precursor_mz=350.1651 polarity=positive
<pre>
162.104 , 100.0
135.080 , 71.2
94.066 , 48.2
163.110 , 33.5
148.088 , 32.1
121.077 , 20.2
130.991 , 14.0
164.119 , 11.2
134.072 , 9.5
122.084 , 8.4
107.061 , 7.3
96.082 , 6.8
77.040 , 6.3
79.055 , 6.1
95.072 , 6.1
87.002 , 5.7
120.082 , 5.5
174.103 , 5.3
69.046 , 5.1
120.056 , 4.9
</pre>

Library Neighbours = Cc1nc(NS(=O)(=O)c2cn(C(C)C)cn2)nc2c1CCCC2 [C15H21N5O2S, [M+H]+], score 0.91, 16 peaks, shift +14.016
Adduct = [M+H]+
Formula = C16H23N5O2S
Smiles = n1(CC(C)C)cnc(S(=O)(=O)Nc2nc(C)c3c(n2)CCCC3)c1
Instrument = Bruker timsTOF Pro 2
Collision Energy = 60 eV
Ccs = 185.5
